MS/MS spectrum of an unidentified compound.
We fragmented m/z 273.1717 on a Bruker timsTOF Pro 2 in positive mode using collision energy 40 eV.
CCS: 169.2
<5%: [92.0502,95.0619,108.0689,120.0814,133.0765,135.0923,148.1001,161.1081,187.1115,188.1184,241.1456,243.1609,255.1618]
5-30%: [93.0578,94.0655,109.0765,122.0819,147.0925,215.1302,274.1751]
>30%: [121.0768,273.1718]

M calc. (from [M+H]+): 273.1717 - 1.0073 = 272.1644 Da
Exam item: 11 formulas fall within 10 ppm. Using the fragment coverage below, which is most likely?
C12H21FN4O2 -1.6 ppm, 76%
C15H20N4O +2.6 ppm, 88%
C13H25N2O2P -3.5 ppm, 73%
C8H17FN10 +8.3 ppm, 85%
C12H24N4OS -9.8 ppm, 73%
Result: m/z 243.1609 explained (C14H19N4+, C15H20N4O); not explained (C8H17FN10).
best_formula=C15H20N4O ppm_error=+2.6 rdbe=8
Peak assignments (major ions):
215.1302 C12H15N4+, loss of C3H6O
121.0768 C7H9N2+, loss of C8H12N2O
109.0765 C6H9N2+, loss of C9H12N2O
94.0655 C6H8N+, loss of C9H13N3O
93.0578 C6H7N+, loss of C9H14N3O
Each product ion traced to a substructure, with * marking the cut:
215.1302 *C(CN(*)c1ccnc(C)c1)c1cnn(C)c1
109.0765 *CC(*)c1cnn(C)c1
94.0655 *c1ccnc(C)c1
93.0578 *c1ccnc(C)c1
Record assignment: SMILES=Cc1cc(N2CC(CO)C(c3cnn(C)c3)C2)ccn1; formula=C15H20N4O
